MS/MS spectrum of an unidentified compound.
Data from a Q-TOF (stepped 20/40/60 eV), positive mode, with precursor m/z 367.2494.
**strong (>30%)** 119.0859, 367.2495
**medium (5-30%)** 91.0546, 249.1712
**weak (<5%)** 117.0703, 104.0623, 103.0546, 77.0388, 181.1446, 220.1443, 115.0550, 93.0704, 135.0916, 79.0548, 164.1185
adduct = [M+H]+
formula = C22H30N4O
smiles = Cc1ccc(CN2CC(CNC(=O)C3CC3)C(c3cncn3C)C2)c(C)c1
